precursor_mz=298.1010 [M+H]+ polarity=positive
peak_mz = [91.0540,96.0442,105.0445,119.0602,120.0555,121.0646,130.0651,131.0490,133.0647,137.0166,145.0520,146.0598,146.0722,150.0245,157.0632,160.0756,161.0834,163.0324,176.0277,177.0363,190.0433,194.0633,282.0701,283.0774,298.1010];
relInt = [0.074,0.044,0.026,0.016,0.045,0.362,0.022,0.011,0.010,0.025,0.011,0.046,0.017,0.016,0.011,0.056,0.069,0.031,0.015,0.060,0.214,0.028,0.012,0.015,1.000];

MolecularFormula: C16H15N3OS
Ion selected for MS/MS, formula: C16H16N3OS+
Q: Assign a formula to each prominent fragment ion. 190.0433 C9H8N3S+; 121.0646 C8H9O+; 91.0540 C7H7+
Which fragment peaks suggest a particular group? 91.0540 = benzyl/tropylium
Common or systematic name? 4-(3-methoxybenzyl)-N-(pyridin-2-yl)thiazol-2-amine
2D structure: COc1cccc(Cc2csc(Nc3ccccn3)n2)c1
Instrument: Orbitrap ID-X
Which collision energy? merged NCE 20/45/60
